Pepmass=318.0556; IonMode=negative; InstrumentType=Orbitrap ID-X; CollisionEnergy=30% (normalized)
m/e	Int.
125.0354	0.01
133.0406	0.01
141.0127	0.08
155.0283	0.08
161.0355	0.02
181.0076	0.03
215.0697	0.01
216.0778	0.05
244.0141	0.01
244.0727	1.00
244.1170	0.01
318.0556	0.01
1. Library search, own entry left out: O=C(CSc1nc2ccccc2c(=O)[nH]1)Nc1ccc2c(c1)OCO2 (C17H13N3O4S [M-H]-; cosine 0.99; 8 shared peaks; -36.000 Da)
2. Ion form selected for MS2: [M-H]-
3. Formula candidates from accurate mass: C14H13N3O4S (+0.6 ppm), C17H10ClN5 (+1.3 ppm), C9H11ClF5N5 (+1.8 ppm), C9H20Cl2N3O3P (+3.0 ppm), C10H17F3NO3PS (+3.1 ppm); 40 CHNOPSFCl formulas within 5 ppm
4. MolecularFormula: C14H13N3O4S
5. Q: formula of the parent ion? C14H12N3O4S-
6. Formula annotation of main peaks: 155.0283 C6H7N2OS-, 141.0127 C5H5N2OS-
7. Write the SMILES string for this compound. Cc1cc(=O)nc(SCC(=O)Nc2ccc3c(c2)OCO3)[nH]1
